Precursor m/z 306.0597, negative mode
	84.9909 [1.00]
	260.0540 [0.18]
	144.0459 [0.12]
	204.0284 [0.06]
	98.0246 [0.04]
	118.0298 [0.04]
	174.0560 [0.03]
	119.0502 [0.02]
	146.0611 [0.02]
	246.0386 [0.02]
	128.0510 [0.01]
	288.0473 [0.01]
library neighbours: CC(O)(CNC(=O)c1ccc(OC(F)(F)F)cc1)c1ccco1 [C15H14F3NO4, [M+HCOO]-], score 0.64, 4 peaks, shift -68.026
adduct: [M-H]-
formula: C12H12F3NO5
fragments: 260.0540 C11H9F3NO3-, 204.0284 C8H5F3NO2-, 144.0459 C9H6NO-, 98.0246 C4H4NO2-, 84.9909 CF3O-
rdbe: 6
groups: carboxylic acid; amide; alcohol; benzene ring; trifluoromethyl
smiles: CC(O)(CNC(=O)c1cccc(OC(F)(F)F)c1)C(=O)O
instrument: Bruker timsTOF Pro 2
collision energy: 40 eV
ccs: 165.1
